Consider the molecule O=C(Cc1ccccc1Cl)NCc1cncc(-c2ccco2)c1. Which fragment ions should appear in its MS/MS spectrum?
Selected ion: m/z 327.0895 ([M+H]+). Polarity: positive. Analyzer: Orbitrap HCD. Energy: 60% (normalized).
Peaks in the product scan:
Big peaks, > 30 % at m/z 125.0148 [C7H6Cl+] 130.0647 [C9H8N+] 158.0596 [C10H8NO+] 175.0863 [C10H11N2O+].
Mid-size peaks, 5–30 % at m/z 103.0538 [C8H7+] 131.0487 [C9H7O+] 146.0596 [C9H8NO+] 159.0675 173.0707 [C10H9N2O+] 184.0630 [C11H8N2O+].
Small peaks, ≤ 5 % at m/z 146.0833 [C9H10N2+] 148.0753 [C9H10NO+] 174.0786 [C10H10N2O+] 176.0703 273.1023 [C18H13N2O+] 327.0893 [C18H16ClN2O2+].
